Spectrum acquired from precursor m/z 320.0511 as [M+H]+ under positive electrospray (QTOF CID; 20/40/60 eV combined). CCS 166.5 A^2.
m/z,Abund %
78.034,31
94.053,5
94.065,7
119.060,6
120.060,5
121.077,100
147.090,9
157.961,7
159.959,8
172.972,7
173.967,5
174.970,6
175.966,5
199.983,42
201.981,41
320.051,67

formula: C13H14BrN5
smiles: Brc1cnc(N2CCN(c3ccccn3)CC2)nc1
